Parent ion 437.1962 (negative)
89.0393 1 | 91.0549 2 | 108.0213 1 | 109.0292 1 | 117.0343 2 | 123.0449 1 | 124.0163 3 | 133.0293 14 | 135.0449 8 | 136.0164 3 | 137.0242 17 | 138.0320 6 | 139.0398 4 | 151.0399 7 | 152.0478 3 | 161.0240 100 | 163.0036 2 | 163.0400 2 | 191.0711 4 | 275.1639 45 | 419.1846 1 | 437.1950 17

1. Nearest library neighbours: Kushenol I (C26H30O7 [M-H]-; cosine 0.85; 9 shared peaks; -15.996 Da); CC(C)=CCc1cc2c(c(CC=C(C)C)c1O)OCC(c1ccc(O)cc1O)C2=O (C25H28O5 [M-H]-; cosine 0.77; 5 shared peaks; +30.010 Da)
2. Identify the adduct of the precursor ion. [M-H]-
3. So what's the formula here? C26H30O6
4. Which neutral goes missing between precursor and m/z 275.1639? C9H6O3
5. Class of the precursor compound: Phenylpropanoids and polyketides > Flavonoids > Flavans
6. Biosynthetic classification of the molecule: Shikimates and Phenylpropanoids / Flavonoids
7. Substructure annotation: ketone; phenol; methoxy; benzene ring; prenyl
8. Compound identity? Kurarinone
9. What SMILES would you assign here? C=C(C)C(CC=C(C)C)Cc1c(O)cc(OC)c2c1OC(c1ccc(O)cc1O)CC2=O
10. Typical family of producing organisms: Fabaceae
11. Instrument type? Orbitrap ID-X
12. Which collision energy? merged NCE 15/20/60
